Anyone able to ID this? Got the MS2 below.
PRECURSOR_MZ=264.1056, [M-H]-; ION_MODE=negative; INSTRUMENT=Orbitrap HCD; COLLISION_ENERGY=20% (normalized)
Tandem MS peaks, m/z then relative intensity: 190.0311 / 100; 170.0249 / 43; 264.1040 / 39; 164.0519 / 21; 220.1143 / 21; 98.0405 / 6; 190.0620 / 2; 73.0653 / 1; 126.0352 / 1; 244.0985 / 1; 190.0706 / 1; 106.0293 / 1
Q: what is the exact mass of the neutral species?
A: 265.1126
Q: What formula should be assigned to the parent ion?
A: C11H16F2NO4-
Q: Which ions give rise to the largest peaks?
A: 98.0405 C5H5FN-
Q: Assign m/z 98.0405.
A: C5H5FN-
Q: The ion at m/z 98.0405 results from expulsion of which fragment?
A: C6H11FO4
Q: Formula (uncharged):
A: C11H17F2NO4
Q: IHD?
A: 3
Q: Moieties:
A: carboxylic acid, carbamate, piperidine
Q: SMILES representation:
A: CC(C)(C)OC(=O)N1CCC(F)(F)CC1C(=O)O
